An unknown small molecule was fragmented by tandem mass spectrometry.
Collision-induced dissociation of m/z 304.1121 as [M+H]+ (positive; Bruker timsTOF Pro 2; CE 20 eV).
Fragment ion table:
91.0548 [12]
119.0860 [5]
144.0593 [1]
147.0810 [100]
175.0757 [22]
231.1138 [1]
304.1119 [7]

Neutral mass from [M+H]+: 304.1121 - 1.0073 = 303.1048 Da.
Of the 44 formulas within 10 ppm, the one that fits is C15H17N3O2S (+2.2 ppm, RDBE 9).
The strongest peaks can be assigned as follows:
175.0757 C11H11O2+, loss of C4H7N3S
147.0810 C10H11O+, loss of C5H7N3OS
119.0860 C9H11+, loss of C6H7N3O2S
91.0548 C7H7+, loss of C8H11N3O2S
Here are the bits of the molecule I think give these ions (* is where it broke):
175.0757 *C(=O)C1(c2ccccc2OC)CC1
147.0810 *C1(c2ccccc2OC)CC1
119.0860 *c1ccccc1C1(*)CC1
Everything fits COc1ccccc1C1(C(=O)N(C)c2nnc(C)s2)CC1, a C15H17N3O2S molecule.
